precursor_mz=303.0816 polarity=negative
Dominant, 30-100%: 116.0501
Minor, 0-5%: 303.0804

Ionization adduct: [M-H]-
Give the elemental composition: C15H16N2O3S
Double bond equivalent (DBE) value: 9
Can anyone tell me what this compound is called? 1-(4-cyanophenyl)-N-methyl-N-[(5-methylfuran-2-yl)methyl]methanesulfonamide
Tentative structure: Cc1ccc(CN(C)S(=O)(=O)Cc2ccc(C#N)cc2)o1
Which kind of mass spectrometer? Bruker timsTOF Pro 2
Collision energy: 20/40/60 eV combined
CCS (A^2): 171.3
